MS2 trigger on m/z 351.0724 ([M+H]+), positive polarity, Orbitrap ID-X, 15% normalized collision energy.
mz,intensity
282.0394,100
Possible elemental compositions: C15H12F2N4O2S (+0.6 ppm), C11H24Cl2N2O2S2 (-1.4 ppm), C9H20ClN2O8P (+1.6 ppm), C13H19Cl2F3O3 (-3.5 ppm), C18H6N8O (-3.8 ppm); 62 CHNOPSFCl formulas within 5 ppm
Formula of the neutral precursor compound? C15H12F2N4O2S
Proposed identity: 3,5-DIFLUORO-N-{4-[(1H-1,2,4-TRIAZOL-1-YL)METHYL]PHENYL}BENZENE-1-SULFONAMIDE
Assigned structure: c1cc(NS(=O)(=O)c2cc(F)cc(F)c2)ccc1Cn1cncn1
